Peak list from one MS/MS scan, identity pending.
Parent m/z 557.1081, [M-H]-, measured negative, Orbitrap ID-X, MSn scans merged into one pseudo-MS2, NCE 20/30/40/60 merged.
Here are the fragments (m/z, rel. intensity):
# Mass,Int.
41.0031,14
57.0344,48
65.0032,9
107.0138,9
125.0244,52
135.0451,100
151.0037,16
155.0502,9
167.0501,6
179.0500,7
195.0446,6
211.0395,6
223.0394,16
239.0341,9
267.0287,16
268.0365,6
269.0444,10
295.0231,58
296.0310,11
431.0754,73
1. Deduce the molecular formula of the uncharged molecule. C30H22O11
2. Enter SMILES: O=C1CC(c2ccc(O)cc2)Oc2c1c(O)cc(O)c2C1C(=O)c2c(O)cc(O)cc2OC1c1ccc(O)c(O)c1
